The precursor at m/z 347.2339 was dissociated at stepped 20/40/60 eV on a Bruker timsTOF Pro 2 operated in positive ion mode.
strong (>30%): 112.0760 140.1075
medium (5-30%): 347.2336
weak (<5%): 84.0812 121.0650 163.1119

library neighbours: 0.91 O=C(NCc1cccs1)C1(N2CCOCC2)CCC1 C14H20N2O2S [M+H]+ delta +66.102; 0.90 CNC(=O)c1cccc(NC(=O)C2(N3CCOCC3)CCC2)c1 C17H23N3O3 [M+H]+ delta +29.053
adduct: [M+H]+
neutral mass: 346.2256
formula: C20H30N2O3
fragments: 140.1075 C8H14NO+, 112.0760 C6H10NO+
groups: amide; methoxy; tertiary amine; benzene ring; morpholine
smiles: COc1ccc(C(C)(C)CNC(=O)C2(N3CCOCC3)CCC2)cc1
